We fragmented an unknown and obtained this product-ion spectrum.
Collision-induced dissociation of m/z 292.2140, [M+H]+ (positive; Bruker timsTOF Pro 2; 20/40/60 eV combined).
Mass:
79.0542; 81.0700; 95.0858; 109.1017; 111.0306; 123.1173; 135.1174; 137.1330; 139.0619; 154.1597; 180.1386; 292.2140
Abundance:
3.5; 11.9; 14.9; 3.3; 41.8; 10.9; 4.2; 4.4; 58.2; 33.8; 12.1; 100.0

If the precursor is [M+H]+, then M = 292.2140 - 1.0073 = 291.2067 Da.
Got 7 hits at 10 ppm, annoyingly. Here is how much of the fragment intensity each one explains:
C12H26FN5O2 -1.1 ppm, 40%
C15H25N5O +2.8 ppm, 100%
C13H30N3O2P -2.9 ppm, 40%
C15H33NS2 +4.4 ppm, 17%
C12H29N5OS -8.8 ppm, 40%
Top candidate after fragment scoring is C15H25N5O at +2.8 ppm with RDBE 6.
Product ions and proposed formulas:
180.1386 C11H18NO+, loss of C4H8N4
154.1597 C10H20N+, loss of C5H6N4O
139.0619 C5H7N4O+, loss of C10H19N
137.1330 C10H17+, loss of C5H9N5O
135.1174 C10H15+, loss of C5H11N5O
123.1173 C9H15+, loss of C6H11N5O
111.0306 C3H3N4O+, loss of C12H23N
95.0858 C7H11+, loss of C8H15N5O
81.0700 C6H9+, loss of C9H17N5O
Observed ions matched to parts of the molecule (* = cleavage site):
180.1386 *C(=O)N1CC2CCC(C)(C1)C2(C)C
154.1597 *N1CC2CCC(C)(C1)C2(C)C
139.0619 *C(=O)Nc1cn(CC)nn1
137.1330 *CC1CCC(C)(C*)C1(C)C
Top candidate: (1R,5S)-N-(1-ethyl-1H-1,2,3-triazol-4-yl)-1,8,8-trimethyl-3-azabicyclo[3.2.1]octane-3-carboxamide, C15H25N5O, SMILES CCn1cc(NC(=O)N2CC3CCC(C)(C2)C3(C)C)nn1
